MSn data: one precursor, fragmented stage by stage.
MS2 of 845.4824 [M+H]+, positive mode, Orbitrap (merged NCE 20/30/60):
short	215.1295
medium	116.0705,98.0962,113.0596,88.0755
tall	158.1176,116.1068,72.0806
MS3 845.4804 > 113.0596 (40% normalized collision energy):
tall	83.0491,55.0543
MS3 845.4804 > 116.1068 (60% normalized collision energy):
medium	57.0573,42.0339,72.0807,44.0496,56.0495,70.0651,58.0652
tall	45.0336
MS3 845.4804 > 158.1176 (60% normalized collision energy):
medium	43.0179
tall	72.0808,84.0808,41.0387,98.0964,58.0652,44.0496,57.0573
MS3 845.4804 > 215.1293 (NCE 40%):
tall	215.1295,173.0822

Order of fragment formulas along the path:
C43H66FN6O10+ -(C37H57FN6O8)-> C6H9O2+
C43H66FN6O10+ -(C37H52FN5O9)-> C6H14NO+
C43H66FN6O10+ -(C35H50FN5O8)-> C8H16NO2+
C43H66FN6O10+ -(C31H51FN2O10)-> C12H15N4+
formula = C43H65FN6O10
smiles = CCC1OC(=O)C(C)(F)C(=O)C(C)C(OC2OC(C)CC(N(C)C)C2O)C(C)(OC)CC(C)C(=O)C(C)C2N(CCCCn3cc(-c4cccc(N)c4)nn3)C(=O)OC12C
name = Solithromycin
